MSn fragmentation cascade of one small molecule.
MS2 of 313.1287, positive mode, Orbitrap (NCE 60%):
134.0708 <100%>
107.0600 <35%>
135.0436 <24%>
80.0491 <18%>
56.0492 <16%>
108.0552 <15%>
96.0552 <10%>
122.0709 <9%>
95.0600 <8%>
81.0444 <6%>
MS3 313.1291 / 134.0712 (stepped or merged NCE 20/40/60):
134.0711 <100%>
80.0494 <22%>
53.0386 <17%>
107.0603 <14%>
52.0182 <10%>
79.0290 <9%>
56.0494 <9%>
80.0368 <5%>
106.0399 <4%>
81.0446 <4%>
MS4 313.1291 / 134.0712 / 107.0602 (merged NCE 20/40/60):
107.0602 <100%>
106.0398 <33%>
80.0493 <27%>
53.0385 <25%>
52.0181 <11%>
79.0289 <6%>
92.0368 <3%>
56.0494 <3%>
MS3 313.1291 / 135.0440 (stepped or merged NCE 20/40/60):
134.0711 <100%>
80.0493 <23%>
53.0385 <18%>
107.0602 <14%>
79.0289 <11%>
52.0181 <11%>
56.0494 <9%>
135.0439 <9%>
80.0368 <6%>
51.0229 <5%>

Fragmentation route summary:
C16H17N4O3+, minus C9H9NO3 gives C7H8N3+, minus CHN gives C6H7N2+
C16H17N4O3+, minus C8H10N4O gives C8H7O2+
adduct: [M+H]+
formula: C16H16N4O3
smiles: O=C(Cc1ccc2c(c1)OCO2)N1CC(Nc2ccncn2)C1
